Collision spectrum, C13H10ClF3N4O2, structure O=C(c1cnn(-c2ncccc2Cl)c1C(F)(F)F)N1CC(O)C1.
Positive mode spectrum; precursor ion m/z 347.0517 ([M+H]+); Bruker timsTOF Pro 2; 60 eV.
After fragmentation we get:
abundant: 111.995 | less abundant: 76.018 [C5H2N+]; 179.001; 208.008 [C9H4ClFN3+]; 231.008; 215.013; 188.002 | low abundance: 139.006
